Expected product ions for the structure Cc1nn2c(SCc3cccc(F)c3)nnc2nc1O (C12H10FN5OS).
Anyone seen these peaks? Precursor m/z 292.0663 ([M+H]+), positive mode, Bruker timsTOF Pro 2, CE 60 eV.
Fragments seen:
(83.0291 0.44),(84.9856 0.06),(89.0388 0.06),(109.0451 1.00)
